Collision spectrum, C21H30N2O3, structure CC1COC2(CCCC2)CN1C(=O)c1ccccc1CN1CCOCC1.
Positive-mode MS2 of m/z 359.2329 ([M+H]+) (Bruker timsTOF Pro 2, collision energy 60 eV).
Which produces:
79.055:5[C6H7+] 81.071:13[C6H9+] 85.053:7[C4H7NO+] 91.055:100[C7H7+] 104.050:4[C7H6N+] 115.055:6[C9H7+] 116.050:23[C8H6N+] 119.050:83[C8H7O+] 129.070:4[C10H9+] 132.045:27[C8H6NO+] 134.061:67[C8H8NO+] 146.061:38[C9H8NO+] 160.076:16[C10H10NO+] 174.092:14[C11H12NO+] 204.103:19[C12H14NO2+] 272.166:9[C17H22NO2+]
CCS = 187.1
